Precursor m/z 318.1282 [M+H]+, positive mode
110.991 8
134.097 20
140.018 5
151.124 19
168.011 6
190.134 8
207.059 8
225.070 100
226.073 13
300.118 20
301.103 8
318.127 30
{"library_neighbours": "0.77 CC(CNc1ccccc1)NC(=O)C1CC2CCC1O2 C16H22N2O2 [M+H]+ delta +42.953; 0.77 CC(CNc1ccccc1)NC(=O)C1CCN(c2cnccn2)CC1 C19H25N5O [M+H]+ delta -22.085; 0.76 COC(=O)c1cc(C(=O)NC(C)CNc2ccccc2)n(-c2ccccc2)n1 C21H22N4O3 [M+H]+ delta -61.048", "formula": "C16H19N3O2S", "fragments": "301.103 C16H17N2O2S+, 300.118 C16H18N3OS+, 225.070 C10H13N2O2S+, 207.059 C10H11N2OS+, 190.134 C11H16N3+, 151.124 C9H15N2+, 134.097 C9H12N+, 110.991 C5H3OS+", "smiles": "CC(CNc1ccccc1)NC(=O)CNC(=O)c1ccsc1", "instrument": "Bruker timsTOF Pro 2", "collision_energy": "20 eV", "ccs": "173.4"}
